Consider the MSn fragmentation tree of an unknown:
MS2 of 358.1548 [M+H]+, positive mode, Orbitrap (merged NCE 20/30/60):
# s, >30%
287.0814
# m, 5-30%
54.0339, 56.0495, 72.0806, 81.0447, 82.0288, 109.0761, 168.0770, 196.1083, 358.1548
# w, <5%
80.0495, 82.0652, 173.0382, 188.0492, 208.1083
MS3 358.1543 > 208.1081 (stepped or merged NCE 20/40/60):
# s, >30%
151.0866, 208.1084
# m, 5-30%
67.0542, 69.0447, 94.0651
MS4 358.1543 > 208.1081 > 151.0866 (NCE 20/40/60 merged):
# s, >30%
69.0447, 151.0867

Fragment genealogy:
C14H24N5O4S+ -(C4H10N2O2S)-> C10H14N3O2+ -(C2H3NO)-> C8H11N2O+
1. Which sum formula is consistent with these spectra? C14H23N5O4S
2. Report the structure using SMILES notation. Cn1c(N2CCC(NS(=O)(=O)N3CCCC3)C2)cc(=O)n(C)c1=O
